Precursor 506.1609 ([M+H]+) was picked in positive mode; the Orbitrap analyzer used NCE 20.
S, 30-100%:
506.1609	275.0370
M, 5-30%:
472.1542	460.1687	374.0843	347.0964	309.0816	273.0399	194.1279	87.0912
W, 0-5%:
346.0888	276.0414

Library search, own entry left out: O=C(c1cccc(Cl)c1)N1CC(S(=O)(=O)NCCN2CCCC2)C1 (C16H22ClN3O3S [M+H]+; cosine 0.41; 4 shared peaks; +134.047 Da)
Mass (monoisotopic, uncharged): 505.1544
Composition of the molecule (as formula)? C21H24FN7O5S
What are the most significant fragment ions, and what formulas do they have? 472.1542 C21H23FN7O3S+; 460.1687 C21H25FN6O3S+; 309.0816 C13H14FN4O2S+
Which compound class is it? Benzene and substituted derivatives / Benzenesulfonyl compounds
Proposed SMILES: CC(C)c1noc(C2CCN(c3ncnc(Nc4ccc(S(C)(=O)=O)cc4F)c3[N+](=O)[O-])CC2)n1
